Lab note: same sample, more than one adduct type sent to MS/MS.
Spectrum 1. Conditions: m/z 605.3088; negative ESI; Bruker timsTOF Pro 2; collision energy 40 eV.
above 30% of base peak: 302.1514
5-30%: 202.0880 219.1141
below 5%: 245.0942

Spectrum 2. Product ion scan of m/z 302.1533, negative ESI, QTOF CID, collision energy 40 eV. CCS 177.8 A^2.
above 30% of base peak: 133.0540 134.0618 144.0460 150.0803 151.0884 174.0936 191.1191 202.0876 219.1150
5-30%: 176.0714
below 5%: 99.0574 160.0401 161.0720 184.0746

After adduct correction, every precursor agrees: 303.1580 from 605.3088 as [2M-H]-, 303.1606 from 302.1533 as [M-H]-.
Formula	C16H21N3O3
Fragments	from the [M-H]- precursor, 202.0876 C12H12NO2-, 174.0936 C11H12NO-, 151.0884 C8H11N2O-, 134.0618 C8H8NO-, 133.0540 C8H7NO-
Smiles	CCC1Oc2cc(C(C)NC(=O)NC3CC3)ccc2NC1=O
Name	3-cyclopropyl-1-[1-(2-ethyl-3-oxo-3,4-dihydro-2H-1,4-benzoxazin-7-yl)ethyl]urea
